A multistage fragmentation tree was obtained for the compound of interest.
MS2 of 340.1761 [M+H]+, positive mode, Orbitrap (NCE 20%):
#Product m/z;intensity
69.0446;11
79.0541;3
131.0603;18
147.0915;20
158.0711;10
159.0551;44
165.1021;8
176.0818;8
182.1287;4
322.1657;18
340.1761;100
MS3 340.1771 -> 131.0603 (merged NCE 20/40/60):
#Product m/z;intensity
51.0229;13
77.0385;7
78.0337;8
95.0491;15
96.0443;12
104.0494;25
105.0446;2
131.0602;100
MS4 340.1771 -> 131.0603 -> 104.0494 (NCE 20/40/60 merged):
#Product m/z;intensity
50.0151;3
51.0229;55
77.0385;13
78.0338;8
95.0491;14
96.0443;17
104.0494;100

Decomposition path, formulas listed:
C18H22N5O2+ -(C10H15N3O2)-> C8H7N2+ -(CHN)-> C7H6N+
formula	C18H21N5O2
smiles	c1[nH]c2cccnc2c1CC(=O)NC1CC(Cn2cccn2)CC1O
